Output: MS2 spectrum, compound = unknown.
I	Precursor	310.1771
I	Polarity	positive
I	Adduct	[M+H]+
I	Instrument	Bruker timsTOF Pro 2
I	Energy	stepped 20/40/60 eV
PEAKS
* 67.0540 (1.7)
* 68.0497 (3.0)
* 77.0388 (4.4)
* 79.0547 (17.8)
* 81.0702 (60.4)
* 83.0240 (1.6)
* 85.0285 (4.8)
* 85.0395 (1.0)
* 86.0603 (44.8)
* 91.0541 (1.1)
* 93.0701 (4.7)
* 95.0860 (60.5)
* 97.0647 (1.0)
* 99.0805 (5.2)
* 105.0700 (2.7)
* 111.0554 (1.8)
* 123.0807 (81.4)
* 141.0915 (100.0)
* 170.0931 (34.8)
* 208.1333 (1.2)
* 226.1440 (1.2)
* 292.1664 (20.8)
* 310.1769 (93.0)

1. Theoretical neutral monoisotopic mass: 309.1689
2. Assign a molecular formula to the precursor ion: C15H24N3O4+
3. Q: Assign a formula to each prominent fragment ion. 292.1664 C15H22N3O3+, 170.0931 C7H12N3O2+, 141.0915 C8H13O2+, 123.0807 C8H11O+, 95.0860 C7H11+, 86.0603 C4H8NO+, 81.0702 C6H9+, 79.0547 C6H7+
4. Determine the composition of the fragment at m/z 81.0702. C6H9+
5. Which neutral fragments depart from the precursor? H2O (water) to 292.1664
6. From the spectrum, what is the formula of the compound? C15H23N3O4
7. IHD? 6
8. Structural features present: amide, alcohol, pyrrolidine
9. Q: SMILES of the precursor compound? Cc1noc(C2CC(O)CN2C(=O)CCC2CCC(C)O2)n1
10. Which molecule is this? 1-[(2R,4R)-4-hydroxy-2-(3-methyl-1,2,4-oxadiazol-5-yl)pyrrolidin-1-yl]-3-(5-methyloxolan-2-yl)propan-1-one
